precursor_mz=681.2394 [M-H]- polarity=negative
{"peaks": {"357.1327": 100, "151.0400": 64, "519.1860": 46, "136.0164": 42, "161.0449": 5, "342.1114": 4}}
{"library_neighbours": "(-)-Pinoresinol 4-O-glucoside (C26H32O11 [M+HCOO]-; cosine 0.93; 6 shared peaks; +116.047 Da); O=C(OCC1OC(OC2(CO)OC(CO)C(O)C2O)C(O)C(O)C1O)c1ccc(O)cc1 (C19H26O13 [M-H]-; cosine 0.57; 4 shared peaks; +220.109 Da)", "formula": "C32H42O16", "neutral_losses": "C6H10O5 (an anhydrohexose) to 519.1860", "rdbe": "12", "name": "Pinoresinol diglucoside", "smiles": "COc1cc(C2OCC3C(c4ccc(OC5OC(CO)C(O)C(O)C5O)c(OC)c4)OCC23)ccc1OC1OC(CO)C(O)C(O)C1O", "reported_from": "Eucommia ulmoides, Sedum sarmentosum, Eleutherococcus senticosus", "instrument": "Orbitrap ID-X", "collision_energy": "stepped or merged NCE 15/20/60"}
